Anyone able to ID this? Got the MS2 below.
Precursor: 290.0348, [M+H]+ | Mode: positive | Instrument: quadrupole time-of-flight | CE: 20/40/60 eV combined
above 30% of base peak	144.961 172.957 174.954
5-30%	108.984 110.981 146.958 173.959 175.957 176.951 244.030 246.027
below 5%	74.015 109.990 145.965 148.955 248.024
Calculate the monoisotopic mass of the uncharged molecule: 289.0272. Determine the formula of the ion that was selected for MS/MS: C12H14Cl2NO3+. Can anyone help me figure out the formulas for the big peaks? 244.030 C11H12Cl2NO+; 172.957 C7H3Cl2O+; 144.961 C6H3Cl2+; 108.984 C6H2Cl+; 74.015 C6H2+. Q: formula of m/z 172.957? C7H3Cl2O+. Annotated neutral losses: CH2O2 (formic acid (or H2O + CO)) to 244.030. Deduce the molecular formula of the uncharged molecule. C12H13Cl2NO3. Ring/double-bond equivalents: 6. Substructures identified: carboxylic acid; amide; benzene ring; aryl chloride. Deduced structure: C(C)(C)C(NC(=O)c1ccc(Cl)cc1Cl)C(=O)O.
